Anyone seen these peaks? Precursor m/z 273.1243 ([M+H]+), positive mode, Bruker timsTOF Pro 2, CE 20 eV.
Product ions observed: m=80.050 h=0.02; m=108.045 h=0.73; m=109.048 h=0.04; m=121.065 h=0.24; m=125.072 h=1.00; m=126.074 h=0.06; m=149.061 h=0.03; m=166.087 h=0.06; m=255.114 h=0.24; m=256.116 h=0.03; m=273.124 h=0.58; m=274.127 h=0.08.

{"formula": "C15H16N2O3", "smiles": "COc1cccc(CC(=O)NCc2ncccc2O)c1"}
